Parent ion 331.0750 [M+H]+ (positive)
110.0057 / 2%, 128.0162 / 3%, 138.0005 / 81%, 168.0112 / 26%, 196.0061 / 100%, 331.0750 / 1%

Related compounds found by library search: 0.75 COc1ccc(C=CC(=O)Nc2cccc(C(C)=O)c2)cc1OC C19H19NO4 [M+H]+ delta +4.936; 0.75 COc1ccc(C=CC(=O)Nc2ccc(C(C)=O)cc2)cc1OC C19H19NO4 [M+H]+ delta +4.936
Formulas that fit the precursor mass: C16H14N2O4S (+0.9 ppm), C10H20Cl2N4O2S (-2.1 ppm), C15H16ClFO5 (+2.1 ppm); 49 CHNOPSFCl formulas within 5 ppm
Identify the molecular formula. C16H14N2O4S
Label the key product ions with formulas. 196.0061 C8H6NO3S+; 168.0112 C7H6NO2S+; 138.0005 C6H4NOS+
The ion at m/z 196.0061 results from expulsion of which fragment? C8H9NO
Index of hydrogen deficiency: 11
Which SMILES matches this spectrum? CC(=O)c1ccc(NC(=O)CSc2ncccc2C(=O)O)cc1
Instrument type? Orbitrap ID-X
Collision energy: NCE 15/20/60 merged
